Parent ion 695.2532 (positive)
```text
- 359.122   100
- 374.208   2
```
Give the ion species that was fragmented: [2M+Na]+
Monoisotopic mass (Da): 336.1321
State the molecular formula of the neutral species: C16H20N2O6
Assign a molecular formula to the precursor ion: C32H40N4NaO12+
Fragment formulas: 359.122 C16H20N2NaO6+
Count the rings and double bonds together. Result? 8
Instrument: Bruker timsTOF Pro 2
Energy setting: stepped 20/40/60 eV
CCS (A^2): 250.7
